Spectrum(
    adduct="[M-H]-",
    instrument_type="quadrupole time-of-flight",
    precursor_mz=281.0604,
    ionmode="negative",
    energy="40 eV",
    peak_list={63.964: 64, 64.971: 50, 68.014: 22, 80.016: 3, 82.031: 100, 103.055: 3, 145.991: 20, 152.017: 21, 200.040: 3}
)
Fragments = 152.017 C7H6NOS-; 145.991 C4H4NO3S-; 82.031 C4H4NO-; 68.014 C3H2NO-; 64.971 HO2S-; 63.964 O2S-
Formula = C12H14N2O4S
Smiles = O=S(=O)(Cc1ccon1)NC(CO)c1ccccc1
